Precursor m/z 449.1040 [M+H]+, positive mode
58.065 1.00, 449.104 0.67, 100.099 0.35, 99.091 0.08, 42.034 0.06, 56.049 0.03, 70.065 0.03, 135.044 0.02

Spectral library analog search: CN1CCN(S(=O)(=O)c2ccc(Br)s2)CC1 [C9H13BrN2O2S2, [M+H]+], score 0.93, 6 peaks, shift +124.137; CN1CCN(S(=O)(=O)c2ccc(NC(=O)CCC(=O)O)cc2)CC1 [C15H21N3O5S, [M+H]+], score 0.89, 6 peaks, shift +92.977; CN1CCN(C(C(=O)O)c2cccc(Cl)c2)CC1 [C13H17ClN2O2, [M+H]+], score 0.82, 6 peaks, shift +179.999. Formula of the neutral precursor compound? C20H21ClN4O4S. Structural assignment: COc1ccc(-c2nnc(-c3cc(S(=O)(=O)N4CCN(C)CC4)ccc3Cl)o2)cc1. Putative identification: 1-{4-CHLORO-3-[5-(4-METHOXYPHENYL)-1,3,4-OXADIAZOL-2-YL]BENZENESULFONYL}-4-METHYLPIPERAZINE. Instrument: Orbitrap ID-X, MSn scans merged into one pseudo-MS2. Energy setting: NCE 20/40/45/60 merged.
